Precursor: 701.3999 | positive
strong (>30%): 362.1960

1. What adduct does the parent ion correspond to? [2M+Na]+
2. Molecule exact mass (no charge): 339.2059
3. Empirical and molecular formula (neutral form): C19H25N5O
4. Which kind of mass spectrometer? Bruker timsTOF Pro 2
5. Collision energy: 20/40/60 eV combined
6. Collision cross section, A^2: 278.4
